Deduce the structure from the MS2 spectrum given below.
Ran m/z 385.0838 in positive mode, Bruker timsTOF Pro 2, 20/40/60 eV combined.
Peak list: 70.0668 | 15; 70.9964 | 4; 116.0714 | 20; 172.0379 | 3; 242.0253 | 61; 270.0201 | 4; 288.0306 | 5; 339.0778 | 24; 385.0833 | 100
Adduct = [M+H]+
Formula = C17H15F3N2O3S
Smiles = O=C(O)C1CCCN1C(=O)Cc1csc(-c2cccc(C(F)(F)F)c2)n1
